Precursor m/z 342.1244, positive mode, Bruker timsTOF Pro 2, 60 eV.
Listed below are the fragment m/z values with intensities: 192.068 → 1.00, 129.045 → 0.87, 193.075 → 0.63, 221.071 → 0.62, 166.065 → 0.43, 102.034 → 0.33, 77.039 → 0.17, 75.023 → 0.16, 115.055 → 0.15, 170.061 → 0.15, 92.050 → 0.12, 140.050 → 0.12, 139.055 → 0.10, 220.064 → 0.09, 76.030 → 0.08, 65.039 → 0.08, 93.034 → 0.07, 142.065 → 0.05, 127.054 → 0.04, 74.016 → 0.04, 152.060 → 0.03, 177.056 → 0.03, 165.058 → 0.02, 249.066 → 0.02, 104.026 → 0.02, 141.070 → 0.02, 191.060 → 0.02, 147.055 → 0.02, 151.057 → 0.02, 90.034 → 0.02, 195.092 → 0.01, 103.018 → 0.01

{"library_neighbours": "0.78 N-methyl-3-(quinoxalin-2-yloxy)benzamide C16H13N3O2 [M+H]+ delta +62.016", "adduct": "[M+H]+", "neutral_mass": "341.1164", "formula": "C21H15N3O2", "fragments": "221.071 C14H9N2O+; 193.075 C13H9N2+; 192.068 C13H8N2+; 166.065 C12H8N+; 129.045 C8H5N2+", "diagnostic_ions": "77.039 = phenyl", "smiles": "O=C(Nc1ccccc1)c1cccc(Oc2cnc3ccccc3n2)c1", "name": "N-phenyl-3-(quinoxalin-2-yloxy)benzamide"}
